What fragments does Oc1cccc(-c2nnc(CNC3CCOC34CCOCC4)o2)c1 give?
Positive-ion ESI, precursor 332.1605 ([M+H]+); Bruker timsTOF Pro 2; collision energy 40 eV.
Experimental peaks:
163.051[100](C8H7N2O2+) 170.118[32](C9H16NO2+) 126.091[31](C7H12NO+) 108.081[29](C7H10N+) 95.050[21](C6H7O+) 121.028[21] 97.065[8](C6H9O+) 96.081[7](C6H10N+) 152.108[7](C9H14NO+) 120.045[5] 93.071[5](C7H9+) 140.108[5](C8H14NO+) 95.086[5](C7H11+) 91.055[4](C7H7+) 98.060[4](C5H8NO+) 119.050[4] 192.077[4](C9H10N3O2+) 93.034[4](C6H5O+)
CCS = 181.7
